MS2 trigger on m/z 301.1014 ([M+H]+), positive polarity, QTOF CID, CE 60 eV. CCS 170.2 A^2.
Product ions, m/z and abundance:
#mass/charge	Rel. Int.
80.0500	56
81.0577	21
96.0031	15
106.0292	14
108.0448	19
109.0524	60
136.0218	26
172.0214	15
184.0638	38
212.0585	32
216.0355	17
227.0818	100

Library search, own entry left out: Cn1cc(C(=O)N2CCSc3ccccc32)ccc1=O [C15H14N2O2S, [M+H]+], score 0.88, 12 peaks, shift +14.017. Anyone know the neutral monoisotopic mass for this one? 300.0932. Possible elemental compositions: C10H15F3N2O5 (+2.7 ppm), C16H16N2O2S (+2.9 ppm), C15H21ClO2S (-3.2 ppm), C13H15ClF2N4 (-4.0 ppm); 48 CHNOPSFCl formulas within 10 ppm. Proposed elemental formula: C16H16N2O2S. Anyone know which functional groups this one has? amide, thioether, benzene ring, pyridine. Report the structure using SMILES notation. N1(C(=O)c2ccc(=O)n(C)c2)CC(C)Sc2ccccc21.
